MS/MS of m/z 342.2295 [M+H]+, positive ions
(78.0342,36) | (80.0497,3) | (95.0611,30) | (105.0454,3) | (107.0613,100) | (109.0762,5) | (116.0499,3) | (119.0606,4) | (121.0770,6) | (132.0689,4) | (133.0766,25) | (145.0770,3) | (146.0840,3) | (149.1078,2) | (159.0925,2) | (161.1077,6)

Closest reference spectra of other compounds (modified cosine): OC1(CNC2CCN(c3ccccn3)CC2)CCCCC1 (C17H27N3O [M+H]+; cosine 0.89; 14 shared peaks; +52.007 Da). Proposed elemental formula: C19H27N5O. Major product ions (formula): 107.0613 C6H7N2+; 95.0611 C5H7N2+; 78.0342 C5H4N+. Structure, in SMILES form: Cn1cc(C2OCCCC2NC2CCN(c3ccccn3)CC2)cn1. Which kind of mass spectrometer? Bruker timsTOF Pro 2. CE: 60 eV. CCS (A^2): 176.2.
